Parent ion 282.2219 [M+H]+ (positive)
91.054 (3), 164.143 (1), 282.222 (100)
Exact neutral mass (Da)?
281.2143
What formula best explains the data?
C20H27N
Assigned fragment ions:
91.054 C7H7+
Anyone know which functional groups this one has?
tertiary amine; benzene ring
Which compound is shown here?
Alverine
Identify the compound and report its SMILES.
CCN(CCCc1ccccc1)CCCc1ccccc1
Instrument:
Orbitrap ID-X
Energy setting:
NCE 20%
